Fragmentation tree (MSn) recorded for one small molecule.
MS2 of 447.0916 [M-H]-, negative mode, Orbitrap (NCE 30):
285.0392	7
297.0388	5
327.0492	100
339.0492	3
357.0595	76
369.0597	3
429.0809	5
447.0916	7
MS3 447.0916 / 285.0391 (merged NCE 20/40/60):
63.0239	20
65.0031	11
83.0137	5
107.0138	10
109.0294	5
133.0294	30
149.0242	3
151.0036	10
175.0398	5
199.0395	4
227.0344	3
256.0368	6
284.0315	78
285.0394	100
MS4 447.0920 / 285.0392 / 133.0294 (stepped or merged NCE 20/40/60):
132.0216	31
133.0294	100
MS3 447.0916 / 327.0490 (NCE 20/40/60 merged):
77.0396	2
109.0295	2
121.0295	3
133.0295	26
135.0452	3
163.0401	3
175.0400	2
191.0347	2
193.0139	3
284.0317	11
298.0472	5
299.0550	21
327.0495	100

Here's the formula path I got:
C21H19O11-, minus C6H10O5 gives C15H9O6-, minus C7H4O4 gives C8H5O2-
C21H19O11-, minus C4H8O4 gives C17H11O7-
1. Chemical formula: C21H20O11
2. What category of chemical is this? Flavonoids / Flavonoid glycosides
3. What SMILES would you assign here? O=c1cc(-c2ccc(O)c(O)c2)oc2c(C3OC(CO)C(O)C(O)C3O)c(O)cc(O)c12
4. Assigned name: Orientin
5. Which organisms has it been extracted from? Passiflora incarnata, Vitex polygama, Trollius chinensis and others
